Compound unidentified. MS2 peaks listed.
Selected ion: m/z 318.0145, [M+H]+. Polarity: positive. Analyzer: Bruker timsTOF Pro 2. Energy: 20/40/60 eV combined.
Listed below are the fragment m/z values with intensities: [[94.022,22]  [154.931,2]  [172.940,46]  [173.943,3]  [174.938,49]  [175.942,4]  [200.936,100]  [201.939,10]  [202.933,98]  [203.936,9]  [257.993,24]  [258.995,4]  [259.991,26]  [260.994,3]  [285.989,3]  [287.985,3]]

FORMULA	C12H13BrFNO3
SMILES	CCC(NC(=O)c1ccc(F)c(Br)c1)C(=O)OC
